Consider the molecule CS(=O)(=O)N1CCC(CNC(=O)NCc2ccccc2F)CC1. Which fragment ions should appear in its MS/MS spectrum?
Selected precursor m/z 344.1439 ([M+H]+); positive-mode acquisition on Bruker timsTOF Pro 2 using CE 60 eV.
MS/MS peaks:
68.0497 3 [C4H6N+] / 69.0696 6 [C5H9+] / 70.0652 3 [C4H8N+]
82.0645 7 [C5H8N+] / 83.0291 9 / 84.0813 2 [C5H10N+]
96.0811 14 [C6H10N+] / 97.0888 17 [C6H11N+] / 98.0967 50 [C6H12N+]
108.0120 6 [C2H6NO2S+] / 109.0451 100 [C7H6F+] / 122.0271 4 [C3H8NO2S+]
176.0738 19 [C7H14NO2S+] / 178.0659 3 [C10H9FNO+]
